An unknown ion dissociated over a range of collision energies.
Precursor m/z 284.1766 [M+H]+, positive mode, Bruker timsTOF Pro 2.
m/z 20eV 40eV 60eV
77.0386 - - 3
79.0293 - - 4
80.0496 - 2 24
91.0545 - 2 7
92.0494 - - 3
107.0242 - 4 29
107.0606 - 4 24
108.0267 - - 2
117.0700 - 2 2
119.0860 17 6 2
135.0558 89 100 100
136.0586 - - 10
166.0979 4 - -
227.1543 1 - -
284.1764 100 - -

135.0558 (C7H7N2O+) becomes the base peak at high energy, while 284.1764 (C17H22N3O+) holds that role at low energy.
{"formula": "C17H21N3O", "smiles": "Cc1ccccc1CCN(C)C(=O)c1cn2c(n1)CCC2", "name": "N-methyl-N-[2-(2-methylphenyl)ethyl]-5H,6H,7H-pyrrolo[1,2-a]imidazole-2-carboxamide"}
